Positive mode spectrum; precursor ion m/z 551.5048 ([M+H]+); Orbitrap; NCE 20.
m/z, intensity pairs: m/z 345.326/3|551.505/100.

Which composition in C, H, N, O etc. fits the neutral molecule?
C36H62N4
Anyone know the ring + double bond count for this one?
8
Which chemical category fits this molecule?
Organoheterocyclic compounds > Pyridines and derivatives > Hydropyridines
Detected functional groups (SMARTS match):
pyridine; long alkyl chain
Structural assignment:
CCCCCCCCN=c1ccn(CCCCCCCCCCn2ccc(=NCCCCCCCC)cc2)cc1
Compound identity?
Octenidine
